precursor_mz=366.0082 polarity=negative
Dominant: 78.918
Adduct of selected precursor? [M-H]-
Molecular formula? C14H14BrN3O4
Note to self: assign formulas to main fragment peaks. 78.918 Br-
Which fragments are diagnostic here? 78.918 = bromide
Inferred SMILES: n1c(C(C)(C)NC(=O)c2cc(Br)cc(C(=O)O)c2)noc1C
What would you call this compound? 3-bromo-5-{[2-(5-methyl-1,2,4-oxadiazol-3-yl)propan-2-yl]carbamoyl}benzoic acid
Instrument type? Bruker timsTOF Pro 2
CE: 60 eV
CCS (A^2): 196.5
